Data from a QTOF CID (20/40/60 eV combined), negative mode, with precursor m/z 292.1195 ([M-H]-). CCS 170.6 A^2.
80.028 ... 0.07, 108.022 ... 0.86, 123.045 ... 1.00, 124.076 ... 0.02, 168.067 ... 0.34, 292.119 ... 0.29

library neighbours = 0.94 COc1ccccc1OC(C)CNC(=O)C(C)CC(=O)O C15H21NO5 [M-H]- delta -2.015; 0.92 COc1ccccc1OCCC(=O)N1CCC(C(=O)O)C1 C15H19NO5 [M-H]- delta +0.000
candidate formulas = C8H19N7O3S (-0.8 ppm), C15H19NO5 (+1.5 ppm), C16H15N5O (-3.0 ppm), C10H20ClN5O3 (+4.5 ppm), C14H20N3O2P (-8.7 ppm); 22 CHNOPSFCl formulas within 10 ppm
formula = C15H19NO5
smiles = COc1cccc(OC(C)CNC(=O)C2CC2C(=O)O)c1
